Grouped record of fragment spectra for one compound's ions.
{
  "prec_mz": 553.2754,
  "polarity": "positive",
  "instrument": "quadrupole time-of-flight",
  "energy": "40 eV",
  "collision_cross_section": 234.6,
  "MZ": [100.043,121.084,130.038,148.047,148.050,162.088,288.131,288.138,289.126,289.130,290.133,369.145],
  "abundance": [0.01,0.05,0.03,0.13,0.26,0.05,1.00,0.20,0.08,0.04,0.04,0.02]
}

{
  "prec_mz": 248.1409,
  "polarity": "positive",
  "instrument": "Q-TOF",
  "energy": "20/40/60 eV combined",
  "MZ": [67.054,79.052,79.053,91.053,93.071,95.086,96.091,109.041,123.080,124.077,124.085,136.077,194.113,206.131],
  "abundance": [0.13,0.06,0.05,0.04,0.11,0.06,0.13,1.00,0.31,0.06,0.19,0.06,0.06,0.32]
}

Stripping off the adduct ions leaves 265.1431 from 553.2754 as [2M+Na]+, 265.1442 from 248.1409 as [M+H-H2O]+.
Question: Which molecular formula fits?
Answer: C13H19N3O3
Question: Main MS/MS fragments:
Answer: from the [2M+Na]+ precursor, 288.131 C13H19N3NaO3+; 162.088 C8H13NNaO+; 148.050 C7H6N3O+
Question: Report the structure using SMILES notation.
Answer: Cn1cc(C(=O)NC2(CC(=O)O)CCCCC2)cn1
Question: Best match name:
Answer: 2-[1-(1-methyl-1H-pyrazole-4-amido)cyclohexyl]acetic acid
